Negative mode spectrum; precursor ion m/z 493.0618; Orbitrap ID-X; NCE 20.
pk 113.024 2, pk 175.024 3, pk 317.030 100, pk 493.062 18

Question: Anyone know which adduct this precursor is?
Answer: [M-H]-
Question: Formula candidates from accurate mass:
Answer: C20H19ClF4N2O4S (+0.1 ppm), C21H18O14 (-1.2 ppm), C23H18ClF3N2O3S (+2.4 ppm), C22H20Cl2F4O4 (+3.2 ppm), C17H20ClFN4O8S (+3.3 ppm); 289 CHNOPSFCl formulas within 5 ppm
Question: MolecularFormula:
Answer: C21H18O14
Question: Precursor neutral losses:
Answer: C6H8O6 (an anhydro-hexuronic acid) to 317.030
Question: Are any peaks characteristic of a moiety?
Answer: 175.024 = glucuronate minus water, 113.024 = hexuronic-acid or hexose ring fragment
Question: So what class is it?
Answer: Phenylpropanoids and polyketides / Flavonoids
Question: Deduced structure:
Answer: O=C(O)C1OC(Oc2c(O)cc(O)c3c(=O)c(O)c(-c4ccc(O)c(O)c4)oc23)C(O)C(O)C1O
Question: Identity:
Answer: Hibifolin
Question: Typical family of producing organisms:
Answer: Malvaceae
